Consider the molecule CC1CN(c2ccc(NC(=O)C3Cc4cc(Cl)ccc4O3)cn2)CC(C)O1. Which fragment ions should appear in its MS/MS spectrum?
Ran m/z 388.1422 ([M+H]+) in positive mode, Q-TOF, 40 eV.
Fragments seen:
{(109.064,19), (150.103,14) C8H12N3+, (176.082,49) C9H10N3O+, (216.114,16) C12H14N3O+, (302.106,76) C16H17ClN3O+, (330.101,100) C17H17ClN3O2+, (342.138,24) C19H21ClN3O+, (360.148,21) C19H23ClN3O2+, (370.132,30) C20H21ClN3O2+, (388.142,28) C20H23ClN3O3+}
Collision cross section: 205.1
